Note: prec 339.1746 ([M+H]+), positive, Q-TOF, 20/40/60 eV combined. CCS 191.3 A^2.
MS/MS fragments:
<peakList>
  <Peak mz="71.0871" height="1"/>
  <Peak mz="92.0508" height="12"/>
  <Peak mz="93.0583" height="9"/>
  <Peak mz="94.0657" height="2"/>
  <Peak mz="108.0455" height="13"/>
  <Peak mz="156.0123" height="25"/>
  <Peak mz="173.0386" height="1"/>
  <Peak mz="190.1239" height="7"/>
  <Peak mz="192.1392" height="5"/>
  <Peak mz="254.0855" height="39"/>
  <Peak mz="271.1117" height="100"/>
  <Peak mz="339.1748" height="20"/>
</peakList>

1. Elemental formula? C17H26N2O3S
2. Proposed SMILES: CCC(CC)C(=O)Nc1ccc(S(=O)(=O)NC2CCCC2)cc1
